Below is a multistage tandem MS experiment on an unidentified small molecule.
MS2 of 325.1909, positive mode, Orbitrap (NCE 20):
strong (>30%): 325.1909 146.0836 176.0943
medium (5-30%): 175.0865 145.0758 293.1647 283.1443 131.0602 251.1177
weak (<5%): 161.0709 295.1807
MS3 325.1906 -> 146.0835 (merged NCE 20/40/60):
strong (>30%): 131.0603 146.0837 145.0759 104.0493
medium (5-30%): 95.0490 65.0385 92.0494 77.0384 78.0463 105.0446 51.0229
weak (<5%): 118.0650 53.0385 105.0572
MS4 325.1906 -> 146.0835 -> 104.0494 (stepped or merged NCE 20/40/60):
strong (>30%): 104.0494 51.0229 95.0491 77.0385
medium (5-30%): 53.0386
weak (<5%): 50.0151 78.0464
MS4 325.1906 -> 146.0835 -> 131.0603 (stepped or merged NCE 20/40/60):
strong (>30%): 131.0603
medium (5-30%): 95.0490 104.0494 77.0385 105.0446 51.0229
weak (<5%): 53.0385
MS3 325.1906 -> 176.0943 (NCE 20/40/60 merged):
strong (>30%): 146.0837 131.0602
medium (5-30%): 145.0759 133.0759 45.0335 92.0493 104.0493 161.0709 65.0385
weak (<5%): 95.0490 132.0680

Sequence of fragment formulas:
C20H25N2O2+ -(C11H15O2)-> C9H10N2+ -(C2H4N)-> C7H6N+
C20H25N2O2+ -(C11H15O2)-> C9H10N2+ -(CH3)-> C8H7N2+
C20H25N2O2+ -(C10H13O)-> C10H12N2O+
adduct	[M+H]+
formula	C20H24N2O2
smiles	COCn1c(COc2cc(C)ccc2C(C)C)nc2ccccc21
